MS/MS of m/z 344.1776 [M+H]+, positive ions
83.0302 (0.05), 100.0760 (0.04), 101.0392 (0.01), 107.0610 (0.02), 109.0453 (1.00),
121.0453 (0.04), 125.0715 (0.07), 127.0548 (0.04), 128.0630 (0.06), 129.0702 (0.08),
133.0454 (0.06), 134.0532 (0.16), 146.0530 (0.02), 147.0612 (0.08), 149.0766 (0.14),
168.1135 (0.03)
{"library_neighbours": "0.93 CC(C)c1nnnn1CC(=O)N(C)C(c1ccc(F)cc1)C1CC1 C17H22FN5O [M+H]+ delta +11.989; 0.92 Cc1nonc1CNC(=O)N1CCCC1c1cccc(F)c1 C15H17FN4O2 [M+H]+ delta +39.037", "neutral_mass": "343.1696", "formula": "C19H22FN3O2", "fragments": "149.0766 C10H10F+, 147.0612 C10H8F+, 134.0532 C9H7F+, 129.0702 C10H9+, 109.0453 C7H6F+", "diagnostic_ions": "109.0453 = fluorobenzyl, 100.0760 = methylene-morpholinium", "smiles": "O=C(C1CC(c2cccc(F)c2)C1)N1CCOC(Cn2cccn2)C1", "name": "4-[3-(3-fluorophenyl)cyclobutanecarbonyl]-2-[(1H-pyrazol-1-yl)methyl]morpholine", "instrument": "Bruker timsTOF Pro 2", "collision_energy": "60 eV", "ccs": "185.2"}
